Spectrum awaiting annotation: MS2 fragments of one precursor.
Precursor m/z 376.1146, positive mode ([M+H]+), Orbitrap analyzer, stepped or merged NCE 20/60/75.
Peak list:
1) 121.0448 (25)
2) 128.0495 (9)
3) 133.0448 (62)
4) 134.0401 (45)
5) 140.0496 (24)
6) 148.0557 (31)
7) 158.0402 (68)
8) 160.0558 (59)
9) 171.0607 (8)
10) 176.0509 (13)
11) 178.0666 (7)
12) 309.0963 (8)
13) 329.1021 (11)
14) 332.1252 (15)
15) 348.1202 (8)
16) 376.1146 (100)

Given [M+H]+, one obtains M = 376.1146 - 1.0073 = 375.1073 Da.
Even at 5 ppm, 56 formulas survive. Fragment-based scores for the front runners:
C14H17F3N5O2P +0.3 ppm, 100%
C23H15F2NO2 +0.6 ppm, 100%
C13H13F4N7O2 +1.7 ppm, 100%
C20H16F3NO3 -2.4 ppm, 100%
Coverage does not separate C23H15F2NO2 from C13H13F4N7O2; the formula is C23H15F2NO2 (+0.6 ppm, RDBE 16).
Assign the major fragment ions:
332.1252 C22H16F2N+, loss of carbon dioxide (CO2)
329.1021 C22H13F2N+, loss of CH3O2
176.0509 C10H7FNO+, loss of C13H9FO
160.0558 C10H7FN+, loss of C13H9FO2
158.0402 C10H5FN+, loss of C13H11FO2
148.0557 C9H7FN+, loss of C14H9FO2
140.0496 C10H6N+, loss of C13H10F2O2
Give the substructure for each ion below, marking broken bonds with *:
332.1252 *c1c(C)c(-c2ccc(-c3ccccc3F)cc2)nc2ccc(F)cc12
329.1021 *c1c(C)c(-c2ccc(-c3ccccc3F)cc2)nc2ccc(F)cc12
160.0558 *c1nc2ccc(F)cc2c(*)c1C
158.0402 *c1nc2ccc(F)cc2c(*)c1C
Verdict: Brequinar, formula C23H15F2NO2, SMILES Cc1c(-c2ccc(-c3ccccc3F)cc2)nc2ccc(F)cc2c1C(=O)O.
